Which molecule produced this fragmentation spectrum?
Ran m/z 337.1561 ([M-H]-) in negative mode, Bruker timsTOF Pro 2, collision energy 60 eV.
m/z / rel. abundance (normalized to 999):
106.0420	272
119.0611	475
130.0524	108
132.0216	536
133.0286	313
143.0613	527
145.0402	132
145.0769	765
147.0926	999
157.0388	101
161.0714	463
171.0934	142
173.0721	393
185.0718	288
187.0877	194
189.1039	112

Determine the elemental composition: C20H22N2O3. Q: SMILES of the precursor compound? COc1ccccc1CC(=O)N1CCCc2c(NC(C)=O)cccc21. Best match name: N-{1-[2-(2-methoxyphenyl)acetyl]-1,2,3,4-tetrahydroquinolin-5-yl}acetamide.
